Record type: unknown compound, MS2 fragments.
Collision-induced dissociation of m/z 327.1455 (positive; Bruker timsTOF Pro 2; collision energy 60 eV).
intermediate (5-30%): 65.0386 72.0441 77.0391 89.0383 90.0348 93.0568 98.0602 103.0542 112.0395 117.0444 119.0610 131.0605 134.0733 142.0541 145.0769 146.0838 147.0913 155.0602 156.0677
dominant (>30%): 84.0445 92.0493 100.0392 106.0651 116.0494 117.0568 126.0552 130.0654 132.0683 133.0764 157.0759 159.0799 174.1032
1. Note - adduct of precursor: [M+H]+
2. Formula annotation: C17H18N4O3
3. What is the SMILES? Cc1ccnn1-c1cccc(NC(=O)CCN2C(=O)CCC2=O)c1
